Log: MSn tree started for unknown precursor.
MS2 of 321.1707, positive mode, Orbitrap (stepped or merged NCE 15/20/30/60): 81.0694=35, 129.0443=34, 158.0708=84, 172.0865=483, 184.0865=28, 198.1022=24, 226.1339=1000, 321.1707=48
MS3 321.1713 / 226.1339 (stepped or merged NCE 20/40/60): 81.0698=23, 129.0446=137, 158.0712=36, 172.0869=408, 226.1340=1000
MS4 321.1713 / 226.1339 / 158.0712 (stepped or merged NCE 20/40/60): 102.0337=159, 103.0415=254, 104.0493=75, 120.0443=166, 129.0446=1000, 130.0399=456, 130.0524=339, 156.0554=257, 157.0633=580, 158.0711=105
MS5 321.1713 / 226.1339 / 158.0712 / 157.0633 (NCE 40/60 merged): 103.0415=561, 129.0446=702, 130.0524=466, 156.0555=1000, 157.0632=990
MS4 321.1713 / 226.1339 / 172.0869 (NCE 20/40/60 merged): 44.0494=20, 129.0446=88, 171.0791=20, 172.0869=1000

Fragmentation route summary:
C19H21N4O+, minus C5H5NO gives C14H16N3+, minus C5H8 gives C9H8N3+, minus H gives C9H7N3+
C19H21N4O+, minus C5H5NO gives C14H16N3+, minus C4H6 gives C10H10N3+
1. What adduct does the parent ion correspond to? [M+H]+
2. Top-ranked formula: C19H20N4O
3. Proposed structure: c1ccc2c(N3CCCC(COc4ccncc4)C3)ncnc2c1
